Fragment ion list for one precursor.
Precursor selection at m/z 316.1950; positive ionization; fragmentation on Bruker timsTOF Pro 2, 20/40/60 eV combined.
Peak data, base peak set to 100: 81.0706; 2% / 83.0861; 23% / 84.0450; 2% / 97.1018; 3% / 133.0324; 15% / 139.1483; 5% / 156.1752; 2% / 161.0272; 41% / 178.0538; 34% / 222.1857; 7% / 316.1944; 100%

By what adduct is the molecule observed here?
[M+H]+
From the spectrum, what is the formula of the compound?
C16H29NO3S
Report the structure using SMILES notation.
CC1(C)CC(NC(=O)CC2CCS(=O)(=O)C2)CC(C)(C)C1
Identity:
2-(1,1-dioxo-1lambda6-thiolan-3-yl)-N-(3,3,5,5-tetramethylcyclohexyl)acetamide
